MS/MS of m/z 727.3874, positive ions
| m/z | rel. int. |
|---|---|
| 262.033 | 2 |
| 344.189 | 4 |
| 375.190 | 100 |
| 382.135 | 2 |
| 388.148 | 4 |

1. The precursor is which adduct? [2M+Na]+
2. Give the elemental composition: C18H28N2O5
3. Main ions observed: 375.190 C18H28N2NaO5+
4. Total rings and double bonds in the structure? 6
5. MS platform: Bruker timsTOF Pro 2
6. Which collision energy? stepped 20/40/60 eV
7. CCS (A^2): 260.1
